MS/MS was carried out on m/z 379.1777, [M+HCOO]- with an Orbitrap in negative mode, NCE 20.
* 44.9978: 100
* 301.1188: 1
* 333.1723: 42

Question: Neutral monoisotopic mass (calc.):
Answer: 334.1794
Question: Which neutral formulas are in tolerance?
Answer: C20H22N4O (+0.4 ppm), C12H24ClFN8 (-0.5 ppm), C10H20F2N10O (+1.6 ppm), C8H25F2N8O2P (-3.3 ppm), C19H26O5 (+4.4 ppm); 15 CHNOPSFCl formulas within 5 ppm
Question: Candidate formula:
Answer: C20H22N4O
Question: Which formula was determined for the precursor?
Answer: C21H23N4O3-
Question: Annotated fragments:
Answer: 333.1723 C20H21N4O-
Question: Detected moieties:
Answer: amide, benzene ring, pyridine, pyrazole
Question: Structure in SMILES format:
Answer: Cc1ccccc1CCC(=O)NCc1cncc(-c2ccnn2C)c1
